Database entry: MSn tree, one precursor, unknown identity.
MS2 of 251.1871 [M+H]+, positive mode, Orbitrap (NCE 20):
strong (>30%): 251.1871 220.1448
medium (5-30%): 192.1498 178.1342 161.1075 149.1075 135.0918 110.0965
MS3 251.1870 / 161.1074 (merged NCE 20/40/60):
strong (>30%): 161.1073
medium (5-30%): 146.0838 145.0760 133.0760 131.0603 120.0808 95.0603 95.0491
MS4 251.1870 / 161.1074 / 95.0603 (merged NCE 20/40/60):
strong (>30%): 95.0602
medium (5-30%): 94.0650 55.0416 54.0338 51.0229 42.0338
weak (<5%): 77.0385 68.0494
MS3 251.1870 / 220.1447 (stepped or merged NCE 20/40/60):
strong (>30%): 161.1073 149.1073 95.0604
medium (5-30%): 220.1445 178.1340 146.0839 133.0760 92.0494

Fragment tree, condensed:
C13H23N4O+, minus C3H10N2O gives C10H13N2+, minus C5H6 gives C5H7N2+
C13H23N4O+, minus CH5N gives C12H18N3O+
Q: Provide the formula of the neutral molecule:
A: C13H22N4O
Q: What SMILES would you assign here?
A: N1(C)CCCC(CNC(C)=O)C1c1cnn(C)c1
